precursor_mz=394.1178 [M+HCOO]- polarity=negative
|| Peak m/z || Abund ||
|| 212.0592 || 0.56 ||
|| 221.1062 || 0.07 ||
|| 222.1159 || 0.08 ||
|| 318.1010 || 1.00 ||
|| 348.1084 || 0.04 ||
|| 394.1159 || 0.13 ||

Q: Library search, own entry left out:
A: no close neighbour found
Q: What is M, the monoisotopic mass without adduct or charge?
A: 349.1193
Q: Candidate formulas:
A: C17H20ClN3O3 (+0.8 ppm), C10H22F2N3O6P (-5.2 ppm), C12H26ClFNO5P (-7.2 ppm), C10H25ClN3O6P (+7.6 ppm); 80 CHNOPSFCl formulas within 10 ppm
Q: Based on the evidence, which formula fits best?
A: C17H20ClN3O3
Q: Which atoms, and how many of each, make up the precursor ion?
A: C18H21ClN3O5-
Q: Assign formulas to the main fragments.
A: 318.1010 C16H17ClN3O2-, 212.0592 C9H11ClN3O-
Q: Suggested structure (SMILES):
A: Cc1nn(CC(=O)N2CCOc3ccccc3C2CO)c(C)c1Cl
Q: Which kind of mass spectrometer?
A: Bruker timsTOF Pro 2
Q: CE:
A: 20 eV
Q: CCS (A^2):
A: 192.8
